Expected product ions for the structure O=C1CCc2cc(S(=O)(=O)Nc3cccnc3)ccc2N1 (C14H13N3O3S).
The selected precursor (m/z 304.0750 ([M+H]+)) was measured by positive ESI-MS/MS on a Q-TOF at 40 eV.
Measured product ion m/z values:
> 30 %	94.0526 [C5H6N2+]
5–30 %	67.0415, 93.0446 [C5H5N2+]
≤ 5 %	157.0071 [C5H5N2O2S+], 304.0739 [C14H14N3O3S+]
